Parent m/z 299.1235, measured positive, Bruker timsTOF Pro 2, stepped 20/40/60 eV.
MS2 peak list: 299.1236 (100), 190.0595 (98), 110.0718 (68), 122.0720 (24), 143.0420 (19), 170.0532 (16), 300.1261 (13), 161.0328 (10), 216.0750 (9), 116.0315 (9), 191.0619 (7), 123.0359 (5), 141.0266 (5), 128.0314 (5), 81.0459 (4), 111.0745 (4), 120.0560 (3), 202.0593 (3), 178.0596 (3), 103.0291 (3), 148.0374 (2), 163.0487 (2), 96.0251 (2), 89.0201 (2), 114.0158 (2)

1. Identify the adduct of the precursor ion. [M+H]+
2. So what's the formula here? C12H13F3N6
3. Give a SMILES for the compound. Cc1cc(C(F)(F)F)nc(N2CC(c3n[nH]c(C)n3)C2)n1
